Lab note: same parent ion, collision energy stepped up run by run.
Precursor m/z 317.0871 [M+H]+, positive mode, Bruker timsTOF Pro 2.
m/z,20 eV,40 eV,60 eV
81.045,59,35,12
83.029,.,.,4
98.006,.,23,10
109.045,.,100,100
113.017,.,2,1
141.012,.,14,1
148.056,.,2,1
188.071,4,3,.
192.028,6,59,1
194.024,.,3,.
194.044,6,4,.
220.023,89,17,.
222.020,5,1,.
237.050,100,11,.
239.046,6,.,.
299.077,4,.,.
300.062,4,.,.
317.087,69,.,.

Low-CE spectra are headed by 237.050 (C11H10FN2OS+); high-CE spectra are headed by 109.045 (C7H6F+).
Which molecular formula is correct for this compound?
C15H13FN4OS
Compound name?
2-[(4-fluorophenyl)methyl]-N-[(1H-pyrazol-3-yl)methyl]-1,3-thiazole-5-carboxamide
Which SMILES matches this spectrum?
O=C(NCc1cc[nH]n1)c1cnc(Cc2ccc(F)cc2)s1
